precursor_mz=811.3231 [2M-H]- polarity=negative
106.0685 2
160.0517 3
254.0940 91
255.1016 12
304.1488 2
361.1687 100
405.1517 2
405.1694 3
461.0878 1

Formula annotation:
C22H22N4O4
Annotated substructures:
carboxylic acid, amide, benzene ring, piperidine, pyrazole
Structure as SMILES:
CN(C(=O)C1CCN(C(=O)c2ccc3[nH]nc(C(=O)O)c3c2)CC1)c1ccccc1
Instrument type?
Bruker timsTOF Pro 2
Energy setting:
60 eV
CCS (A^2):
278.8
